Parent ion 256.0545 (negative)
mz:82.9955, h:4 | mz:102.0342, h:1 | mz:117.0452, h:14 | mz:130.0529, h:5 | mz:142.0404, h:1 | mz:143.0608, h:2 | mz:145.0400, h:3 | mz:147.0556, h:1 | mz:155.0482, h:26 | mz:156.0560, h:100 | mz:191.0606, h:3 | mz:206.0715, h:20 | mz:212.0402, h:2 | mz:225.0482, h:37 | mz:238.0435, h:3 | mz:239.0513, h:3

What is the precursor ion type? [M-H]-
Determine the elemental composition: C13H11N3OS
How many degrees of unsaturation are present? 10
Structure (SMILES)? ON=C(Cc1nc2ccccc2[nH]1)c1cccs1
Instrument: Orbitrap ID-X
Collision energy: 60% (normalized)
